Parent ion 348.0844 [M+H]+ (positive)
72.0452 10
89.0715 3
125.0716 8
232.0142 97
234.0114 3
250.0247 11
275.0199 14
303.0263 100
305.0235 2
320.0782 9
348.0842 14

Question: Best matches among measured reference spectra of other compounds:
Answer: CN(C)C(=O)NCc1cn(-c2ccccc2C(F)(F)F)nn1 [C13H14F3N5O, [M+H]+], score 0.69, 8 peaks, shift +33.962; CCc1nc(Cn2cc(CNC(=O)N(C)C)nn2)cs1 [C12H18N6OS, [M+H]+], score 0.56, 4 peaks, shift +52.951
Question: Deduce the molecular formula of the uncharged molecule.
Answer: C13H13ClF3N5O
Question: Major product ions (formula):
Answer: 303.0263 C11H7ClF3N4O+; 89.0715 C3H9N2O+; 72.0452 C3H6NO+
Question: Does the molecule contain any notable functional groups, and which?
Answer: urea, benzene ring, trifluoromethyl, aryl chloride
Question: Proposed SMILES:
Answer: CN(C)C(=O)NCc1cn(-c2cc(C(F)(F)F)ccc2Cl)nn1
Question: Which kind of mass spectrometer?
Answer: Bruker timsTOF Pro 2
Question: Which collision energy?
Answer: 20 eV
Question: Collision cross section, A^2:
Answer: 178.0
